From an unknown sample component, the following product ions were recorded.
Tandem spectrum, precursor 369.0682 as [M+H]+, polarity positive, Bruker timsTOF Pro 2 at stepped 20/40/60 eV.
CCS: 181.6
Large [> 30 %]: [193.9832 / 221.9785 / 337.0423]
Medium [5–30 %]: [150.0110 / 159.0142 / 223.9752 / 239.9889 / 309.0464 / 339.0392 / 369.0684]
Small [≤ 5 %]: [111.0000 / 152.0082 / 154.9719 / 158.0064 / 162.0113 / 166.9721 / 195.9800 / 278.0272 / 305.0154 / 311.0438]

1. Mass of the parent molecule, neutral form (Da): 368.0598
2. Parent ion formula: C16H18ClN2O4S+
3. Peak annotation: 337.0423 C15H14ClN2O3S+; 309.0464 C14H14ClN2O2S+; 221.9785 C10H5ClNOS+; 193.9832 C9H5ClNS+; 159.0142 C9H5NS+
4. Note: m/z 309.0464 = C14H14ClN2O2S+
5. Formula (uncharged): C16H17ClN2O4S
6. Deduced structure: COCCN(CC(=O)OC)C(=O)c1csc(-c2ccc(Cl)cc2)n1
